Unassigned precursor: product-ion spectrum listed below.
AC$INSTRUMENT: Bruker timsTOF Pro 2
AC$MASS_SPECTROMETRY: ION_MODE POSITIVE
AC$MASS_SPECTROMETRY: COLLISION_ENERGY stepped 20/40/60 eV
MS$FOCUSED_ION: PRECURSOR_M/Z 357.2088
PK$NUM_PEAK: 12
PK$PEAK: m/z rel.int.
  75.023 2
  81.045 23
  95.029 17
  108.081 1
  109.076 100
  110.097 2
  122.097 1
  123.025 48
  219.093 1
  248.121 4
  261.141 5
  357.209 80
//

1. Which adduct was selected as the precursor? [M+H]+
2. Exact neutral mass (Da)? 356.2012
3. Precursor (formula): C20H26FN4O+
4. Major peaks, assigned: 261.141 C15H18FN2O+; 248.121 C13H15FN3O+; 123.025 C7H4FO+; 109.076 C6H9N2+; 95.029 C6H4F+; 81.045 C4H5N2+
5. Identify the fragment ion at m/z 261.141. C15H18FN2O+
6. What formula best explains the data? C20H25FN4O
7. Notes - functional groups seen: amide; secondary amine; benzene ring; piperidine; imidazole; aryl fluoride
8. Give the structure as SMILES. CCn1ccnc1CN(C(=O)c1ccc(F)cc1)C1CC12CCNCC2
